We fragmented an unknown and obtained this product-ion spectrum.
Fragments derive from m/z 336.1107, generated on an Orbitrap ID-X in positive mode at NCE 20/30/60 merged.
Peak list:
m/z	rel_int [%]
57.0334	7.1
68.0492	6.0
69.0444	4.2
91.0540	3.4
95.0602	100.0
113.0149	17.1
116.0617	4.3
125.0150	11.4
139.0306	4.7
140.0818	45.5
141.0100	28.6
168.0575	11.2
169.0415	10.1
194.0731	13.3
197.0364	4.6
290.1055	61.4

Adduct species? [M+H]+. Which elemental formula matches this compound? C16H18ClN3O3. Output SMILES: CCC(NC(=O)C(C)n1cccn1)(C(=O)O)c1ccc(Cl)cc1.
